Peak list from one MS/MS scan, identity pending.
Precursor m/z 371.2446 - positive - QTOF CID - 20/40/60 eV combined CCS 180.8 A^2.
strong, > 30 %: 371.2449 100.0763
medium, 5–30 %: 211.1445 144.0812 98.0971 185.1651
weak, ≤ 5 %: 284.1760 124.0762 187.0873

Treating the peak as [M+H]+ leaves a neutral of 371.2446 - 1.0073 = 370.2373 Da.
Within 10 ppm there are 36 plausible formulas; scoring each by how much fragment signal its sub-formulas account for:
C21H30N4O2 +1.2 ppm, 100%
C18H31FN4O3 -1.9 ppm, 82%
C19H35N2O3P -3.3 ppm, 82%
C20H35ClN2O2 -3.7 ppm, 82%
C18H34N4O2S -7.9 ppm, 82%
We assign C21H30N4O2, which fits the MS/MS peaks best (+1.2 ppm; RDBE = 9).
Interpreting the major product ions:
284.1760 C17H22N3O+, loss of morpholine (C4H9NO)
211.1445 C11H19N2O2+, loss of C10H12N2
185.1651 C10H21N2O+, loss of C11H10N2O
144.0812 C10H10N+, loss of C11H21N3O2
124.0762 C7H10NO+, loss of C14H21N3O
100.0763 C5H10NO+, loss of C16H21N3O; methylene-morpholinium
98.0971 C6H12N+, loss of C15H19N3O2
Fragments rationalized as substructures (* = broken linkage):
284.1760 *CC1CCCN(C(=O)NCCc2c[nH]c3ccccc23)C1
211.1445 *C(=O)N1CCCC(CN2CCOCC2)C1
185.1651 *N1CCCC(CN2CCOCC2)C1
144.0812 *CCc1c[nH]c2ccccc12
Answer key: N-[2-(1H-indol-3-yl)ethyl]-3-[(morpholin-4-yl)methyl]piperidine-1-carboxamide (C21H30N4O2); SMILES O=C(NCCc1c[nH]c2ccccc12)N1CCCC(CN2CCOCC2)C1
